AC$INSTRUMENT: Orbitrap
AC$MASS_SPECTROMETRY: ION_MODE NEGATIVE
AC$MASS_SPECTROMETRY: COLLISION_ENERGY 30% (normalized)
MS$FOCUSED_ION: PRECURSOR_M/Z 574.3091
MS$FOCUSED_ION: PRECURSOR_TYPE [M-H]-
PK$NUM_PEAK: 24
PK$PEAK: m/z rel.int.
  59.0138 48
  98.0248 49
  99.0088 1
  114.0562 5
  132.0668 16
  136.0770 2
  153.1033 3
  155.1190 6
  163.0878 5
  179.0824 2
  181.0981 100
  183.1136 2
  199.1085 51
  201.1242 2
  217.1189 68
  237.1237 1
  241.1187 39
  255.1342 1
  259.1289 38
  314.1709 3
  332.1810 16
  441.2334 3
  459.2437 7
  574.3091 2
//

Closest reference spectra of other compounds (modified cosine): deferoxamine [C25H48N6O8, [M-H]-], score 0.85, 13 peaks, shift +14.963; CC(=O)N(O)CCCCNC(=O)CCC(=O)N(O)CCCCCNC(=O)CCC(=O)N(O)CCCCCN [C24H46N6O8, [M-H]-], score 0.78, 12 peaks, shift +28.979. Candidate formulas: C27H47F5NO4P (+0.2 ppm), C36H46ClNO3 (-0.4 ppm), C25H45N5O10 (-0.5 ppm), C28H50ClF4NO2S (-4.0 ppm), C42H41NO (-4.2 ppm); 129 CHNOPSFCl formulas within 5 ppm. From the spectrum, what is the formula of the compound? C25H45N5O10. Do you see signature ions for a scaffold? 59.0138 = acetate or sugar cross-ring ion. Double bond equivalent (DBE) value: 6. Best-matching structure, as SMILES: CC(=O)N(O)CCCCCNC(=O)CCC(=O)N(O)CCCCCNC(=O)CCC(=O)N(O)CCCCC(=O)O. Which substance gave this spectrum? MFO-1.
